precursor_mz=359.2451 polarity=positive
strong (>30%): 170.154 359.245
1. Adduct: [M+H]+
2. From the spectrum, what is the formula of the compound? C20H30N4O2
3. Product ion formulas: 170.154 C10H20NO+
4. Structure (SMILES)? Cc1cccn2cc(CNC(=O)C(C(C)C)N3CC(C)OC(C)C3)nc12
5. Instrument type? Bruker timsTOF Pro 2
6. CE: 20 eV
7. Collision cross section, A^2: 192.3
